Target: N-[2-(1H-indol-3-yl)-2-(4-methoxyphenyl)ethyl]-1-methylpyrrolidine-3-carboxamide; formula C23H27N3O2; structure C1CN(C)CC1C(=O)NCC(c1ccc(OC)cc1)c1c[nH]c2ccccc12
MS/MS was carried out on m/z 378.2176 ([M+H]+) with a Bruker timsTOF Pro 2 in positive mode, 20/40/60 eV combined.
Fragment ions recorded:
<peak_mz>69.0336 82.0654 84.0809 94.0652 112.0761 121.0655 133.0651 150.0919 200.1074 206.0971 218.0971 235.0986 243.1497 250.1233 261.1606 378.2183</peak_mz>
<rel_int>8 14 55 5 52 3 8 5 4 3 4 3 3 9 60 100</rel_int>
<ann>"C4H5O+" "C5H8N+" "C5H10N+" "C6H8N+" "C6H10NO+" "C8H9O+" "C9H9O+" "C9H12NO+" "C13H14NO+" "C15H12N+" "C16H12N+" "C16H13NO+" "C15H19N2O+" "C17H16NO+" "C15H21N2O2+" "C23H28N3O2+"</ann>
Ion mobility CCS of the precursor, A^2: 195.5
